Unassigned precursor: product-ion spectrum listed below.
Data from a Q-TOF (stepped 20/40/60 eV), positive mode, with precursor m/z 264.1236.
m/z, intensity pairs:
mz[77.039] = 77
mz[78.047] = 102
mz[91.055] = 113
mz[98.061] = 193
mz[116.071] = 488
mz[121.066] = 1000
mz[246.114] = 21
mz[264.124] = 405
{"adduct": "[M+H]+", "neutral_mass": "263.1158", "precursor_ion": "C14H18NO4+", "fragments": "121.066 C8H9O+; 116.071 C5H10NO2+; 98.061 C5H8NO+; 91.055 C7H7+; 78.047 C6H6+; 77.039 C6H5+", "diagnostic_ions": "121.066 = methoxybenzyl; 91.055 = benzyl/tropylium; 77.039 = phenyl", "formula": "C14H17NO4", "rdbe": "7", "groups": "carboxylic acid; amide; methoxy; benzene ring; pyrrolidine", "name": "1-[2-(4-methoxyphenyl)acetyl]pyrrolidine-3-carboxylic acid", "smiles": "C(C(=O)N1CCC(C(=O)O)C1)c1ccc(OC)cc1"}
